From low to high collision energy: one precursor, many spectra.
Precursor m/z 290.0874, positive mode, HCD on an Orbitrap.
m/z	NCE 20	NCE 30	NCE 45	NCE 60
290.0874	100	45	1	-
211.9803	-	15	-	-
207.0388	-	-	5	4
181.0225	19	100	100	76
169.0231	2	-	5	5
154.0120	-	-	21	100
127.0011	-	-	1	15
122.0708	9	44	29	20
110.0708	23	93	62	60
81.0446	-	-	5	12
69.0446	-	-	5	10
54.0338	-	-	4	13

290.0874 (C13H13FN5S+) is most intense at low collision energy but is overtaken by 154.0120 (C7H5FNS+) at high collision energy.
adduct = [M+H]+
fragments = 181.0225 C8H6FN2S+; 154.0120 C7H5FNS+; 122.0708 C6H8N3+; 110.0708 C5H8N3+; 81.0446 C4H5N2+; 54.0338 C3H4N+
formula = C13H12FN5S
smiles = C1(c2n[nH]c(C)n2)CN(c2nc3cccc(F)c3s2)C1
